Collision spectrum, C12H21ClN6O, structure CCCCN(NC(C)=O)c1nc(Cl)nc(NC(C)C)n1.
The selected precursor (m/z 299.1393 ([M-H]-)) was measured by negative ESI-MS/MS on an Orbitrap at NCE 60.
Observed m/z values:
66.0091:100 83.0606:15 121.0261:12 122.0337:18 123.0304:11 149.0210:8 164.0802:18 165.0881:13
